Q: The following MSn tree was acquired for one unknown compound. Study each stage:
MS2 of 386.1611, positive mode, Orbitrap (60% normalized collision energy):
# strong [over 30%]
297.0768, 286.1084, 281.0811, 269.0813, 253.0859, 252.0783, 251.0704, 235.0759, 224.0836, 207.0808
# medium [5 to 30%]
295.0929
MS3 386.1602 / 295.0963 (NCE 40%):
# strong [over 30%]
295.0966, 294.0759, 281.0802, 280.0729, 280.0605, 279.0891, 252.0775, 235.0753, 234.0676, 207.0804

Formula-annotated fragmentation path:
C21H24NO6+, minus C3H9NO2 gives C18H15O4+
{"adduct": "[M+H]+", "formula": "C21H23NO6", "class": "Tropones", "smiles": "COc1c(O)cc2c(c1OC)-c1ccc(OC)c(=O)cc1C(NC(C)=O)CC2", "name": "3-Desmethylcolchicine", "reported_from": "Colchicum autumnale, Colchicum robustum and others"}
